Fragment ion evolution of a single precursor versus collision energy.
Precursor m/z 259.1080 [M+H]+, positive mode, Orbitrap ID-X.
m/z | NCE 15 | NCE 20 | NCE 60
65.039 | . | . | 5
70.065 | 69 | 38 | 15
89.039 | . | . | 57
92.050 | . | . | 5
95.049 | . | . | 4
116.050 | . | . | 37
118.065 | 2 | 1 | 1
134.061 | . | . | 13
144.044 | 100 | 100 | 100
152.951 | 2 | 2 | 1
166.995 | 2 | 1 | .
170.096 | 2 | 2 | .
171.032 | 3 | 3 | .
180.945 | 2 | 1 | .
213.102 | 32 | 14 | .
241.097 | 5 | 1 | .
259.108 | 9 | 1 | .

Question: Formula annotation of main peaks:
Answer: 213.102 C13H13N2O+; 144.044 C9H6NO+; 116.050 C8H6N+; 70.065 C4H8N+
Question: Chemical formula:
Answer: C14H14N2O3
Question: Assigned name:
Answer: 1-(1H-indole-2-amido)cyclobutane-1-carboxylic acid
Question: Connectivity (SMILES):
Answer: c12ccccc1[nH]c(C(=O)NC1(C(=O)O)CCC1)c2
